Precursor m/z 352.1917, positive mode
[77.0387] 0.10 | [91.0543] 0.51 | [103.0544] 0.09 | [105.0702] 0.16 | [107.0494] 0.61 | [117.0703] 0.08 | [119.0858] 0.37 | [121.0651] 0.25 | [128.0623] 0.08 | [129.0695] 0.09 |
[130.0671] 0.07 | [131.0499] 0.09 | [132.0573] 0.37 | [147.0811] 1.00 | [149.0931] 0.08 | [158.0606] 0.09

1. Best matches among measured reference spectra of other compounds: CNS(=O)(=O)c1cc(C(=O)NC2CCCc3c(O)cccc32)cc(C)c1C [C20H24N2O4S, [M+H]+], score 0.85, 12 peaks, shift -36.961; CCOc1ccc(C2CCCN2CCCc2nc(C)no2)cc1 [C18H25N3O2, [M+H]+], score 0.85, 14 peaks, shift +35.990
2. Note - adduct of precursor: [M+H]+
3. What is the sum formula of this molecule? C22H25NO3
4. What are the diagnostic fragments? 107.0494 = hydroxybenzyl, 91.0543 = benzyl/tropylium, 77.0387 = phenyl
5. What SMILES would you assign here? c1(O)cccc2c1CCCC2C(=O)N1CCc2ccc(OCC)cc2C1
6. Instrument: Bruker timsTOF Pro 2
7. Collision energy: 60 eV
8. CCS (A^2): 190.3
